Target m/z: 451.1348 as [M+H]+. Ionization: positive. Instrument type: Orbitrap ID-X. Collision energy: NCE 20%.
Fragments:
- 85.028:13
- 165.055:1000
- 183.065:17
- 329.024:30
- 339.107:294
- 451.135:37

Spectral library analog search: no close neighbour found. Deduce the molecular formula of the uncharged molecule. C20H22N2O10. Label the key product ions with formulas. 339.107 C16H19O8+, 165.055 C9H9O3+. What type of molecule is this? Pyrimidine nucleosides. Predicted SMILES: COc1cc(O)cc(C)c1C(=O)OC1C(CO)OC(n2ccc(=O)[nH]c2=O)C1OC(C)=O. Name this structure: kipukasin B. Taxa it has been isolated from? Aspergillus versicolor.
